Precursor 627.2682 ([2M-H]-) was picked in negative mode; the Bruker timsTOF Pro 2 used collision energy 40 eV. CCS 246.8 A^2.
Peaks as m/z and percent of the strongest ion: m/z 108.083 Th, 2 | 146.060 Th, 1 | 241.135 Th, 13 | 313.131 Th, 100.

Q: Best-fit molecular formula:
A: C16H18N4O3
Q: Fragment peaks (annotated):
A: 313.131 C16H17N4O3-
Q: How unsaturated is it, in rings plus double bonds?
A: 10
Q: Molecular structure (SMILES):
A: O=C(c1ccc(C(=O)O)cc1)N1CCCC(Cn2ccnn2)C1
